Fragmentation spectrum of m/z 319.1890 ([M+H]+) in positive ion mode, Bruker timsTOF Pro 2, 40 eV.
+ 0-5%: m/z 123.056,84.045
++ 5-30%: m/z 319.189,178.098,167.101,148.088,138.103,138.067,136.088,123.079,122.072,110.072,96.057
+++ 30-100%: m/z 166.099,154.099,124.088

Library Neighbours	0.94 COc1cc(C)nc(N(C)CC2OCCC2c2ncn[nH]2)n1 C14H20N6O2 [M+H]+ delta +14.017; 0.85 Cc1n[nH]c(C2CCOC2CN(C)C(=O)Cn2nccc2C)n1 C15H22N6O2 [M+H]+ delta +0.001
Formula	C15H22N6O2
Fragments	178.098 C9H12N3O+; 166.099 C8H12N3O+; 154.099 C7H12N3O+; 148.088 C8H10N3+; 138.103 C7H12N3+; 136.088 C7H10N3+; 124.088 C6H10N3+; 122.072 C6H8N3+
Rdbe	8
Smiles	COc1cc(C)nc(N(C)CC2OCCC2c2nc(C)n[nH]2)n1
